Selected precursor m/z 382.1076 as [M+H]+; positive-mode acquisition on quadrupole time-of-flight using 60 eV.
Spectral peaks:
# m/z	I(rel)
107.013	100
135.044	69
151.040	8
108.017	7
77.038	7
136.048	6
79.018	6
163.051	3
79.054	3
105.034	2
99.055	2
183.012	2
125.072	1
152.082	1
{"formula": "C16H19N3O6S", "groups": "sulfonamide, benzene ring, morpholine", "smiles": "O1CCOc2cc(S(=O)(=O)N3CCOC(c4nnc(CC)o4)C3)ccc21"}
